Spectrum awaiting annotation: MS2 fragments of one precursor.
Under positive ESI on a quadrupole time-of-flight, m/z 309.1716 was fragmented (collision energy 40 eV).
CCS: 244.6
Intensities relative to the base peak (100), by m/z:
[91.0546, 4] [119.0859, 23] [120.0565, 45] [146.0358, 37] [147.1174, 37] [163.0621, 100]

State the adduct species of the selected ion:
[M+H]+
Which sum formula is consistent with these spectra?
C18H20N4O
What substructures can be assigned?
amide, benzene ring, imidazole, pyrimidine
What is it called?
N-[2-(4-ethylphenyl)propan-2-yl]imidazo[1,2-a]pyrimidine-2-carboxamide
What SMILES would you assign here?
CCc1ccc(C(C)(C)NC(=O)c2cn3cccnc3n2)cc1
